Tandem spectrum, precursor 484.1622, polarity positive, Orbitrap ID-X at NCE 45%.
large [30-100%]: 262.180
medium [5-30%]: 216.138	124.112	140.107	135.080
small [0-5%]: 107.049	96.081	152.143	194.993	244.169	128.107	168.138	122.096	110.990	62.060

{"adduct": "[M]+", "precursor_ion": "C26H30NO4S2+", "fragments": "262.180 C16H24NO2+, 216.138 C14H18NO+, 124.112 C8H14N+", "formula": "C26H30NO4S2+", "smiles": "O=C(OC1C[N+]2(CCCOc3ccccc3)CCC1CC2)C(O)(c1cccs1)c1cccs1", "name": "Aclidinium"}
